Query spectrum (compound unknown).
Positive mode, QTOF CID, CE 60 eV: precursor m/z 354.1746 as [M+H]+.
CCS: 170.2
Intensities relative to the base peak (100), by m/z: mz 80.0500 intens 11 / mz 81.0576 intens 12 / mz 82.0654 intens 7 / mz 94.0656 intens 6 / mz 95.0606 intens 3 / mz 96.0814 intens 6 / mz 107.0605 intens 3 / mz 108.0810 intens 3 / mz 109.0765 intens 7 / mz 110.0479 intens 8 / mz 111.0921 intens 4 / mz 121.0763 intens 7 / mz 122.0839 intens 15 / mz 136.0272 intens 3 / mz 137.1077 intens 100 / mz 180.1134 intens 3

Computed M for [M+H]+: 354.1746 - 1.0073 = 353.1673
Mass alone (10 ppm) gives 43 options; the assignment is C16H21F2N5O2, error +2.8 ppm, RDBE 8.
Fragment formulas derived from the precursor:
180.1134 C9H14N3O+, loss of C7H8F2N2O
137.1077 C8H13N2+, loss of C8H9F2N3O2
121.0763 C7H9N2+, loss of C9H13F2N3O2
111.0921 C6H11N2+, loss of C10H11F2N3O2
109.0765 C6H9N2+, loss of C10H13F2N3O2
94.0656 C6H8N+, loss of C10H14F2N4O2
82.0654 C5H8N+, loss of C11H14F2N4O2
80.0500 C5H6N+, loss of C11H16F2N4O2
Substructure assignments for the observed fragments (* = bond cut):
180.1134 *C(=O)NCCc1c(C)nn(C)c1C
137.1077 *CCc1c(C)nn(C)c1C
121.0763 *Cc1c(C)nn(C)c1C
111.0921 *c1c(C)nn(C)c1C
Answer: 1-[2-(2,2-difluoroethoxy)pyridin-3-yl]-3-[2-(1,3,5-trimethyl-1H-pyrazol-4-yl)ethyl]urea; C16H21F2N5O2; Cc1nn(C)c(C)c1CCNC(=O)Nc1cccnc1OCC(F)F
